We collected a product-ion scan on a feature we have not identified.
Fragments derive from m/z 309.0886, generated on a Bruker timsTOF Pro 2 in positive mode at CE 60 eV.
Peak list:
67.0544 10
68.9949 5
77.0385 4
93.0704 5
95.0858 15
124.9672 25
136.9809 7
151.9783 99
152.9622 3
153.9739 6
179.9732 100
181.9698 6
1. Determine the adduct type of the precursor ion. [M+H]+
2. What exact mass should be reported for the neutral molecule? 308.0806
3. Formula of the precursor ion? C12H16F3N2O2S+
4. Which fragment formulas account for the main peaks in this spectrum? 179.9732 C5HF3NOS+; 151.9783 C4HF3NS+; 136.9809 C5HN2OS+; 95.0858 C7H11+; 67.0544 C5H7+
5. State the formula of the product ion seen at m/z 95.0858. C7H11+
6. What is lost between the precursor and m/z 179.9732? C7H15NO
7. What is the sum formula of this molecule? C12H15F3N2O2S
8. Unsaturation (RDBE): 5
9. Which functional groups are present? amide; alcohol; thiazole; trifluoromethyl
10. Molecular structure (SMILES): N(CC1CCCCC1O)C(=O)c1ncsc1C(F)(F)F
